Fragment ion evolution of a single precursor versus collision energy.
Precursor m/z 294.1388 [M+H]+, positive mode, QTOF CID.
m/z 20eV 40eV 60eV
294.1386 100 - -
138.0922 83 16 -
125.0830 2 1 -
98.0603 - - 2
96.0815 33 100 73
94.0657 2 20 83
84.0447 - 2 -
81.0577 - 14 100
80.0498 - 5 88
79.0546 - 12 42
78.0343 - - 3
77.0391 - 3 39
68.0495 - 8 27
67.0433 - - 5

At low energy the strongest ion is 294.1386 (C13H20N5OS+), but at high energy 81.0577 (C5H7N+) outgrows it.
For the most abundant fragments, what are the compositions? 138.0922 C8H12NO+, 96.0815 C6H10N+, 94.0657 C6H8N+, 81.0577 C5H7N+, 80.0498 C5H6N+. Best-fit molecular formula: C13H19N5OS. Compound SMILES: CC(C)(C)c1cnc(CSc2nnc(N)n2C2CC2)o1. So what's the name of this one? 5-{[(5-tert-butyl-1,3-oxazol-2-yl)methyl]sulfanyl}-4-cyclopropyl-4H-1,2,4-triazol-3-amine.
